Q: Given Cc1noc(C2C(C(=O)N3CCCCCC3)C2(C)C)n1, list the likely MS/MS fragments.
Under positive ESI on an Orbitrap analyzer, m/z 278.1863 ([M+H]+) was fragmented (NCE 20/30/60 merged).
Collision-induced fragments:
{55.0540, 8}
{65.0383, 5}
{67.0539, 33}
{82.0648, 3}
{83.0237, 57}
{92.0491, 2}
{94.0649, 3}
{95.0489, 20}
{100.1119, 57}
{110.0597, 3}
{123.0438, 5}
{126.0912, 5}
{151.0865, 18}
{179.0816, 76}
{278.1863, 100}
